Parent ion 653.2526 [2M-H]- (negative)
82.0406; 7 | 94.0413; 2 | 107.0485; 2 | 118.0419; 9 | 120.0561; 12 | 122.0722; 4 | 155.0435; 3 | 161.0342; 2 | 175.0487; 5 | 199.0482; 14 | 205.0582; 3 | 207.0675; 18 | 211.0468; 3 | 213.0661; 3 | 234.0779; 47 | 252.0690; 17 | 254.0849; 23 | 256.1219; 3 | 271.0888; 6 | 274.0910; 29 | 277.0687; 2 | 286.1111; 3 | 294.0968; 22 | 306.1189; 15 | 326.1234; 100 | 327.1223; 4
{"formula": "C14H16F3N5O", "groups": "methoxy, tertiary amine, pyridine, pyrrolidine, trifluoromethyl", "smiles": "COC1CC(c2ncn[nH]2)N(Cc2ccc(C(F)(F)F)cn2)C1", "instrument": "Bruker timsTOF Pro 2", "collision_energy": "60 eV", "ccs": "239.2"}
